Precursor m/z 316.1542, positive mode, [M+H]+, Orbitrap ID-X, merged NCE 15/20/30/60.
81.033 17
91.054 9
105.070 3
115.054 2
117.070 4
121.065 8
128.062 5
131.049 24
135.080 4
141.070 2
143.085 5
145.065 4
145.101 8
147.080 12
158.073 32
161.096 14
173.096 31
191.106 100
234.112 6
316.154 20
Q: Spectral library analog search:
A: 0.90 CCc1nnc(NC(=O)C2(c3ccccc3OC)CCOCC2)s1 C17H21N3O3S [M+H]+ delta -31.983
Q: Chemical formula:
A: C18H21NO4
Q: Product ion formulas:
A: 191.106 C12H15O2+; 173.096 C12H13O+; 158.073 C11H10O+; 131.049 C9H7O+; 81.033 C5H5O+
Q: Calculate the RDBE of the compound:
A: 9
Q: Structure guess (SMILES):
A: COc1ccccc1C1(C(=O)NCc2ccco2)CCOCC1
